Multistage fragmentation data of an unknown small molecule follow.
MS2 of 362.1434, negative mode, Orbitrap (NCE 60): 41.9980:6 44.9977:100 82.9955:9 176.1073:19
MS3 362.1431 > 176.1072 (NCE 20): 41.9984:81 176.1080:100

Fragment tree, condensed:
C19H24NO4S- -(C8H10O3S)-> C11H14NO-
Name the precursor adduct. [M+HCOO]-
Elemental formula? C18H23NO2S
Connectivity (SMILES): CC(C)(C)c1ccc(C(=O)NCCC(O)c2cccs2)cc1
